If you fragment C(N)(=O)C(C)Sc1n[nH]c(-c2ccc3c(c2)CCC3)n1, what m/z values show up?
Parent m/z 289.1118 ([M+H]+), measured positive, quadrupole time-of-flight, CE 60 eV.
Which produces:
• 91.055 — 9
• 115.055 — 27
• 116.050 — 5
• 117.071 — 11
• 131.061 — 3
• 142.066 — 10
• 143.074 — 8
• 144.082 — 100
• 158.072 — 2
• 159.093 — 5
• 184.088 — 4
• 186.104 — 5
• 216.060 — 4
• 218.076 — 9
• 244.091 — 4
